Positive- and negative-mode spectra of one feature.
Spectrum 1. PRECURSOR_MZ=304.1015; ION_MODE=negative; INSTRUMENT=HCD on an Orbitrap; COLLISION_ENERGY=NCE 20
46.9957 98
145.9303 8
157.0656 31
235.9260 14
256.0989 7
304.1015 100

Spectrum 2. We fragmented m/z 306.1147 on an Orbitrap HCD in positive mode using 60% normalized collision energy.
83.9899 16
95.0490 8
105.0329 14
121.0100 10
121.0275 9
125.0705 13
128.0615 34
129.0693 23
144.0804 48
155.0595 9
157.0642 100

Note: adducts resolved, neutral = 305.1088 from 304.1015 as [M-H]-; 305.1074 from 306.1147 as [M+H]+.
Formula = C16H19NO3S
Fragments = from the [M-H]- precursor, 256.0989 C15H14NO3-, 157.0656 C11H9O-, 46.9957 CH3S-
Smiles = CSCCC(NCc1ccc(-c2ccccc2)o1)C(=O)O
